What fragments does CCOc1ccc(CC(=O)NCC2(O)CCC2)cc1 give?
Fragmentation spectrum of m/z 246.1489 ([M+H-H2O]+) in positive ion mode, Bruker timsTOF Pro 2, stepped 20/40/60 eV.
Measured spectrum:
s [>30%] at m/z 84.0810, 107.0495, 135.0812.
m [5-30%] at m/z 77.0387, 246.1499.
w [<5%] at m/z 67.0544, 79.0542.
